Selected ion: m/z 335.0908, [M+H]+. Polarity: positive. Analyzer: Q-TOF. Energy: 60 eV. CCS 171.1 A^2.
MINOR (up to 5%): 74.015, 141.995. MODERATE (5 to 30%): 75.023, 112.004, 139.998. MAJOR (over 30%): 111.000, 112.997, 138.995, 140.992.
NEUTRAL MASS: 334.0833
PRECURSOR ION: C15H16ClN4O3+
FRAGMENTS: 138.995 C7H4ClO+; 111.000 C6H4Cl+; 75.023 C6H3+; 74.015 C6H2+
FORMULA: C15H15ClN4O3
RDBE: 10
GROUPS: carboxylic acid, amide, benzene ring, piperidine, aryl chloride
SMILES: O=C(O)c1cn(C2CCCN(C(=O)c3ccccc3Cl)C2)nn1
